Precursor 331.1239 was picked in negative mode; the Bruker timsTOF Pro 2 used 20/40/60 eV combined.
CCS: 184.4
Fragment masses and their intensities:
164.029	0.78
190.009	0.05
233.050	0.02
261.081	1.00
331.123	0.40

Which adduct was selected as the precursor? [M-H]-
From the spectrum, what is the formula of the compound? C16H20N4O2S
What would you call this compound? 1-butanoyl-N-[3-(thiophen-2-yl)-1H-pyrazol-5-yl]pyrrolidine-2-carboxamide
Structural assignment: CCCC(=O)N1CCCC1C(=O)Nc1cc(-c2cccs2)n[nH]1
